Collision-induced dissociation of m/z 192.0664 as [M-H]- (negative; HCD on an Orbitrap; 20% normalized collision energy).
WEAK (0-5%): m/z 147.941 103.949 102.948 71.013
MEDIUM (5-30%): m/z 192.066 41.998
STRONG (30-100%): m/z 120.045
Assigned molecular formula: C10H11NO3
Functional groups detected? carboxylic acid, amide, benzene ring
What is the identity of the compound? Betamipron
Translate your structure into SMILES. O=C(O)CCNC(=O)c1ccccc1
